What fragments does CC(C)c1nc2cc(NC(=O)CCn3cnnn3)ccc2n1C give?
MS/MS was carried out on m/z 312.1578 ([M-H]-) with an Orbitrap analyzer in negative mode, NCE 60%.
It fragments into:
41.003 33 C2HO-
42.009 3
69.020 100 CHN4-
173.095 77
188.118 6
200.081 2
